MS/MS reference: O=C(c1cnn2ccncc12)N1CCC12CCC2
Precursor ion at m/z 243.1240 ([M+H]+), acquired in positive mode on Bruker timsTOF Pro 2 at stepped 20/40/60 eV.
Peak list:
S > 30 % at m/z 119.0482, 130.0403, 146.0352, 175.0622, 243.1243.
M 5–30 % at m/z 118.0405, 148.0508, 158.0354.
CCS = 159.3
